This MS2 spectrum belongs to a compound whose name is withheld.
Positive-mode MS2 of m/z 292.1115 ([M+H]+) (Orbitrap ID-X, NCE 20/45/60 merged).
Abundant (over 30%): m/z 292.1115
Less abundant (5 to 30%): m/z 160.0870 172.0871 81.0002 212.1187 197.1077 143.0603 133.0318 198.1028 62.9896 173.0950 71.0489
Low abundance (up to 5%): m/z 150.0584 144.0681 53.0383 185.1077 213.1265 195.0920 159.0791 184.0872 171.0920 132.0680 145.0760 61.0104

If [M+H]+ is correct, the neutral compound is 292.1115 - 1.0073 = 291.1042 Da.
Got 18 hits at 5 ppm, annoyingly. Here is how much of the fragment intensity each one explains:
C14H17N3O2S +0.3 ppm, 96%
C12H11F2N7 -0.6 ppm, 68%
C9H12F3N7O -4.5 ppm, 74%
C9H17F4N3OS +4.7 ppm, 30%
Only C14H17N3O2S explains m/z 213.1265, assigning it to C13H15N3+; C9H12F3N7O does not.
C14H17N3O2S was retained as the molecular formula: +0.3 ppm, RDBE 8, best fragment agreement.
Fragment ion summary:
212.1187 C13H14N3+, loss of CH4O2S
197.1077 C13H13N2+, loss of CH5NO2S
172.0871 C10H10N3+, loss of C4H8O2S
160.0870 C9H10N3+, loss of C5H8O2S
143.0603 C9H7N2+, loss of C5H11NO2S
133.0318 C5H9O2S+, loss of C9H9N3
81.0002 CH5O2S+, loss of C13H13N3
Candidate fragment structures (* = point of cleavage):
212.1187 *C1(CNc2ncnc3ccc(C)cc23)CC1
172.0871 *CNc1ncnc2ccc(C)cc12
160.0870 *Nc1ncnc2ccc(C)cc12
143.0603 *c1ncnc2ccc(C)cc12
Annotation: O=S(C)(=O)C1(CNc2ncnc3ccc(C)cc23)CC1, C14H17N3O2S
